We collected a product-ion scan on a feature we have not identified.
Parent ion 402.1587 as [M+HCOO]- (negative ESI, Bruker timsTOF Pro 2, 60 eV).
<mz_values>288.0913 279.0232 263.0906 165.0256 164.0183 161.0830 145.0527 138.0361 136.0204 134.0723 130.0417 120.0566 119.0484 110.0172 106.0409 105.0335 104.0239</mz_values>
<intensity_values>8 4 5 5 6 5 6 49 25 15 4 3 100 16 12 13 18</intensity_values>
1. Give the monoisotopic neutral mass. 357.1601
2. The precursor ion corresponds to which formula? C19H21FN5O4-
3. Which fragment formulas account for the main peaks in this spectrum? 138.0361 C7H5FNO-; 136.0204 C7H3FNO-; 119.0484 C8H7O-
4. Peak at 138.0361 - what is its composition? C7H5FNO-
5. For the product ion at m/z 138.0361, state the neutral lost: C12H16N4O3
6. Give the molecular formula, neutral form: C18H20FN5O2
7. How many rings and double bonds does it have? 11
8. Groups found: amide, benzene ring, pyrazole, aryl fluoride
9. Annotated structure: CCOc1ccc(CNC(=O)c2cn(C)nc2-c2cnn(C)c2)cc1F
